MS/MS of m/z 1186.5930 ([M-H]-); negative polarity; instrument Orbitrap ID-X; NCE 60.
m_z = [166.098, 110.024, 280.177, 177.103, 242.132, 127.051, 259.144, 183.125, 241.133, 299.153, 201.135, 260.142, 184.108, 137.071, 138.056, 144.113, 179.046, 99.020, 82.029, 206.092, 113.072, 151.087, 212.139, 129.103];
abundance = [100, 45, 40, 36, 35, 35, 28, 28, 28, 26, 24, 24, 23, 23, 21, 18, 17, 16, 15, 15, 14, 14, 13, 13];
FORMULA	C54H85N13O15S
SMILES	CCC(C)C(NC(=O)C(Cc1ccccc1)NC(=O)C(C)NC(=O)C(CC(=O)O)NC(=O)C(CCCCN)NC(=O)C(CO)NC(=O)C1CCCN1C(=O)C1CCC(=O)N1)C(=O)NCC(=O)NC(CC(C)C)C(=O)NC(CCSC)C(N)=O
NAME	Eledoisin
